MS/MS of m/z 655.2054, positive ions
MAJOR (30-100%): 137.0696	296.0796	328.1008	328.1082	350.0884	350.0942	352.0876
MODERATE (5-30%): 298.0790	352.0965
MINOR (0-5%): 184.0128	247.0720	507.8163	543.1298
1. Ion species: [2M+H]+
2. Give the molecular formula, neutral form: C14H18ClN3O4
3. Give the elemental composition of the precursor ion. C28H37Cl2N6O8+
4. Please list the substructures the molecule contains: amide, methoxy, urea, piperidine, furan, aryl chloride
5. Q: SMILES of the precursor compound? c1cc(Cl)oc1C(=O)N1CCC2C(C1)NC(=O)N2CCOC
6. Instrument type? Bruker timsTOF Pro 2
7. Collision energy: 20/40/60 eV combined
8. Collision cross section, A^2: 230.6
